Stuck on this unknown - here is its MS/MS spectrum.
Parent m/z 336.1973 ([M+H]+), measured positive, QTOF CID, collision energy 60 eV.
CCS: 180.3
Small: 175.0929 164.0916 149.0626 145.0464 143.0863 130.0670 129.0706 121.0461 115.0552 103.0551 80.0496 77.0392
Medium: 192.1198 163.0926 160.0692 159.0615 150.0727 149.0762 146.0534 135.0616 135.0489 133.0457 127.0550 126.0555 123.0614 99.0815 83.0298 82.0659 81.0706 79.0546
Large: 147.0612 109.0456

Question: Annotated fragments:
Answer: 160.0692 C11H9F+; 150.0727 C9H9FN+; 147.0612 C10H8F+; 146.0534 C10H7F+; 135.0616 C9H8F+; 133.0457 C9H6F+; 109.0456 C7H6F+; 82.0659 C5H8N+
Question: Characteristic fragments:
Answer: 109.0456 = fluorobenzyl
Question: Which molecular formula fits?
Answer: C19H26FNO3
Question: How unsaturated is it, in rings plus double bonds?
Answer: 7
Question: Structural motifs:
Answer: amide; alcohol; benzene ring; piperidine; aryl fluoride
Question: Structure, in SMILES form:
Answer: CC1OCCCC1C(=O)N1CCC(O)(Cc2cccc(F)c2)CC1
Question: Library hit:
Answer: 4-[(3-fluorophenyl)methyl]-1-(2-methyloxane-3-carbonyl)piperidin-4-ol
